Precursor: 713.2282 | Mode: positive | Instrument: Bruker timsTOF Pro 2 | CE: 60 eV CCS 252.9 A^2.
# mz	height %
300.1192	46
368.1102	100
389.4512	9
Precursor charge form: [2M+Na]+. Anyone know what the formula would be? C16H18F3NO4.
